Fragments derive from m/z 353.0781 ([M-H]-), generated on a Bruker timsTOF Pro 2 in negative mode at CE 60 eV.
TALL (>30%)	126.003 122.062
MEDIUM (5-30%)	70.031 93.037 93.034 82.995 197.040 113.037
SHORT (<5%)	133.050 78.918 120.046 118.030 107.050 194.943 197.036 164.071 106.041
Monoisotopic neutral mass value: 354.0850
Precursor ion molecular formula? C16H15F2N2O3S-
Fragmentation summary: 120.046 C7H6NO-; 93.034 C6H5O-; 70.031 C3H4NO-
Give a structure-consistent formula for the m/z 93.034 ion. C6H5O-
Neutral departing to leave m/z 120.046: C9H9F2NO2S
Determine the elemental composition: C16H16F2N2O3S
Calculate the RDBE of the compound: 9
Which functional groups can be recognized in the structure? amide; benzene ring; thiophene
Best-matching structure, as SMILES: c1(OC(F)F)ccccc1CNC(=O)CCNC(=O)c1ccsc1
